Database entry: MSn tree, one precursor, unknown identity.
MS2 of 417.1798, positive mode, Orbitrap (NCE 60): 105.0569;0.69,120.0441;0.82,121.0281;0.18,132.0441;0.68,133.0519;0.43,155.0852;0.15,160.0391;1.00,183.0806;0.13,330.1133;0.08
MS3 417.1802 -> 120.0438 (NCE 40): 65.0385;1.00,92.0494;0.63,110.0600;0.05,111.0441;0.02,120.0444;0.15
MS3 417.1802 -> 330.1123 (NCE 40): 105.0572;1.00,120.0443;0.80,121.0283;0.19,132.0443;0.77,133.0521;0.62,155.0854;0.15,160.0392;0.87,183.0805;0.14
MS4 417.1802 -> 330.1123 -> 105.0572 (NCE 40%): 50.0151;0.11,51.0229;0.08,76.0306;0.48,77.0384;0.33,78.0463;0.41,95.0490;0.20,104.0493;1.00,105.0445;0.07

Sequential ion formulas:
C25H25N2O4+ -(C18H19NO3)-> C7H6NO+
C25H25N2O4+ -(C4H9NO)-> C21H16NO3+ -(C14H9O3)-> C7H7N+
Q: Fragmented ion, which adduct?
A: [M+H]+
Q: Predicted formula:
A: C25H24N2O4
Q: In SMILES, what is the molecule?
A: O=C(COc1ccc(-c2ccccc2)cc1)Nc1ccc(C(=O)N2CCOCC2)cc1
